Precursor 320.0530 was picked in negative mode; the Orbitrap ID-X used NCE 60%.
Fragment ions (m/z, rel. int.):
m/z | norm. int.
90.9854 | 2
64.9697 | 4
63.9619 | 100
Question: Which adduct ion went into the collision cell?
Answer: [M-H]-
Question: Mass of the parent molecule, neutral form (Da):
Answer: 321.0602
Question: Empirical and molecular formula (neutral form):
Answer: C13H17ClFNO3S
Question: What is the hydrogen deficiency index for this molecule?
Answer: 5
Question: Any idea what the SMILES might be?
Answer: N(C1CCCOCC1)S(=O)(=O)Cc1ccc(F)c(Cl)c1
